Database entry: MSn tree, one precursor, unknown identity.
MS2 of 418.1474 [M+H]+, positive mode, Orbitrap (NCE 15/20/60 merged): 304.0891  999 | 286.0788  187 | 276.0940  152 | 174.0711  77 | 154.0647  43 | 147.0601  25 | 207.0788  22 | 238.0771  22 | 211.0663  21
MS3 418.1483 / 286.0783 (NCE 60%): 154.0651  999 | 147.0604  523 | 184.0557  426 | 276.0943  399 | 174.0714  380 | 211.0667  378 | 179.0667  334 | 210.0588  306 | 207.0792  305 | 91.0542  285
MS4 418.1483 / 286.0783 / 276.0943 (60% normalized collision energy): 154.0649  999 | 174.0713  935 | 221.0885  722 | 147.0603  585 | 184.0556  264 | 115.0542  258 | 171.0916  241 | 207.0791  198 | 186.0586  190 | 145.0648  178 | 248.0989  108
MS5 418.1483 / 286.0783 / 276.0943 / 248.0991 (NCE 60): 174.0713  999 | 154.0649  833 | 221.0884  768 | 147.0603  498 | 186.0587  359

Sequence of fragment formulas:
C23H18F2N5O+, minus C8H8N2 gives C15H10F2N3O+
Formula	C23H17F2N5O
Name	7-(difluoromethyl)-3-[(2-methyl-1H-benzimidazol-1-yl)carbonyl]-5-(4-methylphenyl)pyrazolo[1,5-a]pyrimidine
Smiles	Cc1ccc(-c2cc(C(F)F)n3ncc(C(=O)n4c(C)nc5ccccc54)c3n2)cc1
